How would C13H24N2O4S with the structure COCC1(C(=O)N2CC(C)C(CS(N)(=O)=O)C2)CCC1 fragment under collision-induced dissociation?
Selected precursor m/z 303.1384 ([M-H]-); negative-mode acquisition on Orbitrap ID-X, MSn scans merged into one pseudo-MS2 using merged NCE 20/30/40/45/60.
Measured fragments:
strong (>30%): 61.9701 [NOS-] 79.9807 [H2NO2S-] 303.1383 [C13H23N2O4S-]
medium (5-30%): 63.9621 [O2S-] 64.9699 [HO2S-] 78.9729 [HNO2S-] 91.9806 [CH2NO2S-]
weak (<5%): 239.1760
